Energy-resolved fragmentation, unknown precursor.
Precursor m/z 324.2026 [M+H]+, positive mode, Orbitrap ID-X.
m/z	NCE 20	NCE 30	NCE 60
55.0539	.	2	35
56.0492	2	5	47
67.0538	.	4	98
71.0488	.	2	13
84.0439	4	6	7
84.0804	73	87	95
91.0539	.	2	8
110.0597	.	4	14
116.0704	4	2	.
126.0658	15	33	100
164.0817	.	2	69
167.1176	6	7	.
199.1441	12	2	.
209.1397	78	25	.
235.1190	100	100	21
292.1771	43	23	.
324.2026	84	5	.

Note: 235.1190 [C11H15N4O2+] is the top peak at low CE, replaced by 126.0658 [C5H8N3O+] once the energy is high.
{"fragments": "292.1771 C14H22N5O2+, 235.1190 C11H15N4O2+, 209.1397 C10H17N4O+, 199.1441 C10H19N2O2+, 164.0817 C8H10N3O+, 126.0658 C5H8N3O+, 110.0597 C6H8NO+, 84.0804 C5H10N+", "formula": "C15H25N5O3", "smiles": "C(=O)(NCCCOC)N1CCC(Nc2nccnc2OC)CC1", "name": "N-(3-METHOXYPROPYL)-4-[(3-METHOXYPYRAZIN-2-YL)AMINO]PIPERIDINE-1-CARBOXAMIDE"}
